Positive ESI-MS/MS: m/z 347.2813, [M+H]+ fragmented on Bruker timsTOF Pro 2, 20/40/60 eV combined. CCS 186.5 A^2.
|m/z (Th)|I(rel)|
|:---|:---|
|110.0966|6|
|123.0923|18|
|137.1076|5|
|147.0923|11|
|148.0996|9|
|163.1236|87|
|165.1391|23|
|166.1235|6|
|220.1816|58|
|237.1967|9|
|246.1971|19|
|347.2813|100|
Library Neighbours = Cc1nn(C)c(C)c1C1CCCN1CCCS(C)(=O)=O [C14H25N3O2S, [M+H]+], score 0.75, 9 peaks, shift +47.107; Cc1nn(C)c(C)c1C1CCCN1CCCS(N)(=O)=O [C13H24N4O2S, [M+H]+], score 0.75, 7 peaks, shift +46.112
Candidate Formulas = C20H34N4O (+2.2 ppm), C19H39ClN2O (-3.1 ppm), C19H38O5 (+6.1 ppm), C13H31FN10 (+6.7 ppm), C17H38N4OS (-7.5 ppm); 9 CHNOPSFCl formulas within 10 ppm
Formula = C20H34N4O
Smiles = Cc1nn(C)c(C)c1C1CCCN1C1CCN(C(=O)C(C)(C)C)CC1
